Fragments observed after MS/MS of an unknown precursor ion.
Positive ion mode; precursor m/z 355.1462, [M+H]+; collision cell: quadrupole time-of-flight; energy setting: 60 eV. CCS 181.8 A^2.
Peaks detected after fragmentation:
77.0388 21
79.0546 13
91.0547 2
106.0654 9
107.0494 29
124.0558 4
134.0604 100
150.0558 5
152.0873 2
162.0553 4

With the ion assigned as [M+H]+, the free molecule has mass 355.1462 - 1.0073 = 354.1389.
Only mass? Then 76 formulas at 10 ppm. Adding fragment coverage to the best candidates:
C17H20F2N2O4 -0.5 ppm, 100%
C20H19FN2O3 +2.7 ppm, 100%
C20H22N2O2S -3.6 ppm, 100%
Product-ion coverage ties C20H19FN2O3 with C17H20F2N2O4; formula assigned as C20H19FN2O3 (+2.7 ppm, RDBE 12).
Fragment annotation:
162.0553 C9H8NO2+, loss of C11H12FNO
134.0604 C8H8NO+, loss of C12H12FNO2
124.0558 C7H7FN+, loss of C13H13NO3
107.0494 C7H7O+, loss of C13H13FN2O2
106.0654 C7H8N+, loss of C13H12FNO3
79.0546 C6H7+, loss of C14H13FN2O3
77.0388 C6H5+, loss of C14H15FN2O3; phenyl
Putative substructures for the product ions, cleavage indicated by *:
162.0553 *CN1C(=O)COc2ccccc21
107.0494 *COc1ccccc1*
79.0546 *c1ccccc1*
77.0388 *c1ccccc1*
The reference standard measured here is 4-[3-(7-fluoro-1,2,3,4-tetrahydroquinolin-1-yl)-3-oxopropyl]-3,4-dihydro-2H-1,4-benzoxazin-3-one, C20H19FN2O3, O=C(CCN1C(=O)COc2ccccc21)N1CCCc2ccc(F)cc21.
